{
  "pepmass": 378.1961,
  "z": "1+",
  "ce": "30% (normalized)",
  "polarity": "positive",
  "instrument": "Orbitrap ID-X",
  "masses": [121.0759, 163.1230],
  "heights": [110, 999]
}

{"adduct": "[M+NH4]+", "candidate_formulas": "C18H24N4O2S (+0.8 ppm), C13H25ClN8S (+3.1 ppm), C16H29N2O3PS (-3.8 ppm); 34 CHNOPSFCl formulas within 5 ppm", "formula": "C18H24N4O2S", "fragments": "121.0759 C7H9N2+", "smiles": "CC(C)(c1ccccc1)c1nnc(NC(=O)N2CCCC(CO)C2)s1"}
